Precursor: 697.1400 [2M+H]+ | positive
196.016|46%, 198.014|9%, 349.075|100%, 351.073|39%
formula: C17H14ClFN2O3
groups: amide; benzene ring; aryl fluoride; aryl chloride
smiles: CC(=O)Nc1ccc(Cl)c(C(=O)N2CCOc3ccc(F)cc32)c1
name: N-[4-chloro-3-(6-fluoro-3,4-dihydro-2H-1,4-benzoxazine-4-carbonyl)phenyl]acetamide
instrument: Bruker timsTOF Pro 2
collision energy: 40 eV
ccs: 235.1
